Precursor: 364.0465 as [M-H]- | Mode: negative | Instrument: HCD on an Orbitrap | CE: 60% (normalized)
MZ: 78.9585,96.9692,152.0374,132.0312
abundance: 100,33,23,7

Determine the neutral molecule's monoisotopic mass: 365.0537
Provide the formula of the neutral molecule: C10H13FN5O7P
Which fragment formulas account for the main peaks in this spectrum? 152.0374 C5H3FN5-; 96.9692 H2O4P-; 78.9585 O3P-
Which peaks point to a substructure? 96.9692 = dihydrogen phosphate; 78.9585 = metaphosphate
Can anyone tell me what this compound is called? fludarabine phosphate
SMILES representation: O=P(O)(O)OCC1OC(n2cnc3c(N)nc(F)nc32)C(O)C1O
